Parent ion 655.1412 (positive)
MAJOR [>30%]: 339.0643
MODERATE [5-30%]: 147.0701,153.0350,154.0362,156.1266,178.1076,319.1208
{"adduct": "[2M+Na]+", "formula": "C14H18Cl2N2O2", "fragments": "156.1266 C8H16N2O+", "smiles": "CC(Oc1ccc(Cl)cc1Cl)C(=O)N1CCC(CN)C1", "instrument": "Bruker timsTOF Pro 2", "collision_energy": "20/40/60 eV combined", "ccs": "248.1"}
